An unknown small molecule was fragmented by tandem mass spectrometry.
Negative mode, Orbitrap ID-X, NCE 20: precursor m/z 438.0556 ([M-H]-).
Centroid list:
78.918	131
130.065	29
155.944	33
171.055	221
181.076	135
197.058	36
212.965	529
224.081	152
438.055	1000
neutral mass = 439.0644
precursor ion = C20H17BrN5O2-
fragments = 224.081 C13H10N3O-; 197.058 C11H7N3O-; 155.944 C5H3BrN-; 78.918 Br-
diagnostic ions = 78.918 = bromide
formula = C20H18BrN5O2
rdbe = 14
groups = amide; benzene ring; pyridine; indole; aryl bromide
smiles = Cc1ccc2[nH]c(-c3nc(CCN(C)C(=O)c4cncc(Br)c4)no3)cc2c1
name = 5-BROMO-N-METHYL-N-{2-[5-(5-METHYL-1H-INDOL-2-YL)-1,2,4-OXADIAZOL-3-YL]ETHYL}PYRIDINE-3-CARBOXAMIDE
